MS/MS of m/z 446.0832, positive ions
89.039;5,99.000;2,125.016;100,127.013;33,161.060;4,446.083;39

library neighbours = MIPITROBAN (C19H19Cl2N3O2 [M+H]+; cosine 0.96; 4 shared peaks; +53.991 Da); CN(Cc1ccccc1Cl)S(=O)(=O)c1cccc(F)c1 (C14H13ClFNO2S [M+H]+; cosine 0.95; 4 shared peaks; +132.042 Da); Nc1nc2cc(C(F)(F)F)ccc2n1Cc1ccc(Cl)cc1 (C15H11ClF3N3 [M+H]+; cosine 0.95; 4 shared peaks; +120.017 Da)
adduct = [M+H]+
candidate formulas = C12H25Cl2NO12 (+1.2 ppm), C16H19ClF3NO8 (+1.8 ppm), C22H20ClNO5S (+1.9 ppm), C17H20NO11P (-3.3 ppm); 317 CHNOPSFCl formulas within 10 ppm
formula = C22H20ClNO5S
smiles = Cc1ccc2c(=O)cc(C(=O)N(Cc3ccccc3Cl)C3CCS(=O)(=O)C3)oc2c1
name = N-[(2-chlorophenyl)methyl]-N-(1,1-dioxo-1lambda6-thiolan-3-yl)-7-methyl-4-oxo-4H-chromene-2-carboxamide
instrument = Bruker timsTOF Pro 2
collision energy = stepped 20/40/60 eV
ccs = 199.4
